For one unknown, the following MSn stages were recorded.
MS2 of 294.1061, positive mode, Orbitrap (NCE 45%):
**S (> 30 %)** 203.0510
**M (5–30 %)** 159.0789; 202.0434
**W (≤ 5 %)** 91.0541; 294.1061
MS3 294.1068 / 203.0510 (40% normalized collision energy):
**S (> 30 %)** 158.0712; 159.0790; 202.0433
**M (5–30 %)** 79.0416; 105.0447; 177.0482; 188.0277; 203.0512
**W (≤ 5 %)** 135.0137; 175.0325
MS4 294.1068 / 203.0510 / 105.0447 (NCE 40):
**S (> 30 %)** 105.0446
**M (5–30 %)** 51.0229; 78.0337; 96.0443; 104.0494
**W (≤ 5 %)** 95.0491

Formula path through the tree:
C17H16N3S+, minus C7H7 gives C10H9N3S+
ADDUCT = [M+H]+
FORMULA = C17H15N3S
SMILES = Cc1cc(SCc2ccccc2)nc(-c2cccnc2)n1
